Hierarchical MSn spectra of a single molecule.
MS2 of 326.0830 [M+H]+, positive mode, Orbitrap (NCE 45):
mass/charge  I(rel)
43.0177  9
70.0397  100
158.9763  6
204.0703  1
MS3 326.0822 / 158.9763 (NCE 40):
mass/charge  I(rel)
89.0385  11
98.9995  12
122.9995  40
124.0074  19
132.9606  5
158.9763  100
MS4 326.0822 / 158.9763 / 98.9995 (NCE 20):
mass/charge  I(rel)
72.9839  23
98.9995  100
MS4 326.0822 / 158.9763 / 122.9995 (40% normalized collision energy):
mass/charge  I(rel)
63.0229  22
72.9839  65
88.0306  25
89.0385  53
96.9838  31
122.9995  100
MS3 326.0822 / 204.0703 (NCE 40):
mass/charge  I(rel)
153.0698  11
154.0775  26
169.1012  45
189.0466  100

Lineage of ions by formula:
C15H18Cl2N3O+, minus C2H5ClN3O gives C13H13Cl+
1. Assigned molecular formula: C15H17Cl2N3O
2. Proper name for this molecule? Diniconazole
3. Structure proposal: CC(C)(C)C(O)C(=Cc1ccc(Cl)cc1Cl)n1cncn1
